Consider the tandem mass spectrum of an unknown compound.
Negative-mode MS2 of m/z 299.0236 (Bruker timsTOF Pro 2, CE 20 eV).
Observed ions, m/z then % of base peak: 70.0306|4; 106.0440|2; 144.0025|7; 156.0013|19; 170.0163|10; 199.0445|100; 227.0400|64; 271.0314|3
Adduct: [M-H]-
Formula: C12H10ClFN2O4
Name: {[1-(4-chloro-3-fluorophenyl)-2-oxopyrrolidin-3-yl]carbamoyl}formic acid
Smiles: O=C(O)C(=O)NC1CCN(c2ccc(Cl)c(F)c2)C1=O
